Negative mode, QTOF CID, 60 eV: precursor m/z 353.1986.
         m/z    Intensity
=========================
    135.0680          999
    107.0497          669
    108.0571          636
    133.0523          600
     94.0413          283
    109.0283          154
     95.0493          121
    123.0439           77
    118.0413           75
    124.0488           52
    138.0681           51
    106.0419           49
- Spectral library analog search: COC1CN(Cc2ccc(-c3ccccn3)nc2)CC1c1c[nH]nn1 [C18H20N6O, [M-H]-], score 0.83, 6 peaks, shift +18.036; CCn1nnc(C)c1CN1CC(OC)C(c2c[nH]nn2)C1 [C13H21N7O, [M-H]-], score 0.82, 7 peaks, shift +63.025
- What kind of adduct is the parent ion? [M-H]-
- Possible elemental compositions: C20H26N4O2 (+0.8 ppm), C16H31FO7 (+1.4 ppm), C10H27FN10OS (-4.3 ppm), C19H30O6 (+4.6 ppm); 38 CHNOPSFCl formulas within 10 ppm
- Top-ranked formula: C20H26N4O2
- Fragmentation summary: 135.0680 C6H7N4-, 133.0523 C6H5N4-, 108.0571 C5H6N3-, 107.0497 C7H7O-, 94.0413 C4H4N3-
- Lost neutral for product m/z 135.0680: C14H18O2
- Write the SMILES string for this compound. COC1CN(C(=O)C2(c3cccc(C)c3)CCCC2)CC1c1c[nH]nn1
- Library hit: 4-[(3S,4S)-4-methoxy-1-[1-(3-methylphenyl)cyclopentanecarbonyl]pyrrolidin-3-yl]-1H-1,2,3-triazole
